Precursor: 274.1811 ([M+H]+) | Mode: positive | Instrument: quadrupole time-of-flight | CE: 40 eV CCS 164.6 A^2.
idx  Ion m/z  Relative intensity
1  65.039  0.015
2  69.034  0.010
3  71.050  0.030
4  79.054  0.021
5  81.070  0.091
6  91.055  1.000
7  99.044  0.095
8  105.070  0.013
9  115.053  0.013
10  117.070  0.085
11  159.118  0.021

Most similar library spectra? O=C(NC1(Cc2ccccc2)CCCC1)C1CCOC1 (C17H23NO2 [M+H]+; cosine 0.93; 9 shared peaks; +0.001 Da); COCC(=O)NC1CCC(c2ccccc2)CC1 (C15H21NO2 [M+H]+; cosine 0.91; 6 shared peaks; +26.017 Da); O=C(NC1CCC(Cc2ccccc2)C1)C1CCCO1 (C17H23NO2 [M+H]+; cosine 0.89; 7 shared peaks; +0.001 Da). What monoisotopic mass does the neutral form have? 273.1729. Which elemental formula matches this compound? C17H23NO2. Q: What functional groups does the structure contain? amide; benzene ring. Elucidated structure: O=C(NCC1(c2ccccc2)CCCC1)C1CCOC1.
